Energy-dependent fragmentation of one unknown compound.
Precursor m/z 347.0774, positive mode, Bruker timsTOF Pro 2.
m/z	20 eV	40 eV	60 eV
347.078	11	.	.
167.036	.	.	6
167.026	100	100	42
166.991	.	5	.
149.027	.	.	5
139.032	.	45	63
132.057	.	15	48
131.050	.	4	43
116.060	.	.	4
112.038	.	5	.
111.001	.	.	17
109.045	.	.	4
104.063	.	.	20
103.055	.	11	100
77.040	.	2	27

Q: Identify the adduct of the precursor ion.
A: [M+H]+
Q: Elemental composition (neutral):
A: C15H14ClF3N2O2
Q: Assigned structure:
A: N#CCCN(CC(F)(F)F)C(=O)C1CCOc2ccc(Cl)cc21
